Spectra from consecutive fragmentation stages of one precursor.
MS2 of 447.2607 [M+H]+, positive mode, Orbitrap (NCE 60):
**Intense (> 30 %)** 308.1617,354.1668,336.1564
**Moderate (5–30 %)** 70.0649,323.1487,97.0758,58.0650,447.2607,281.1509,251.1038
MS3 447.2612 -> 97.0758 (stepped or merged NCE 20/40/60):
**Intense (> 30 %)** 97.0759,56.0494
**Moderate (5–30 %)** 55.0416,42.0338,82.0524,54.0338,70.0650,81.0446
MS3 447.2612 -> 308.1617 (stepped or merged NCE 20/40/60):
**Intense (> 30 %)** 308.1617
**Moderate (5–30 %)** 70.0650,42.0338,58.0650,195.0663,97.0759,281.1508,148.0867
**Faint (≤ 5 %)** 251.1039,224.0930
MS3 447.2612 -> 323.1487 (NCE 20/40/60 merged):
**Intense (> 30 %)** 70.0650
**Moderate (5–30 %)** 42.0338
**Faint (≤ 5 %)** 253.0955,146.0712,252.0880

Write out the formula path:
C24H31N8O+ -(C19H22N6O)-> C5H9N2+
C24H31N8O+ -(C8H13NO)-> C16H18N7+
C24H31N8O+ -(C8H14N)-> C16H17N7O+
Assigned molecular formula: C24H30N8O
Canonical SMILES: C1CN(c2ccc(Nc3ncc4cc5n(c4n3)C3(CCCCC3)CNC5=O)nc2)CCN1C
Name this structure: Trilaciclib
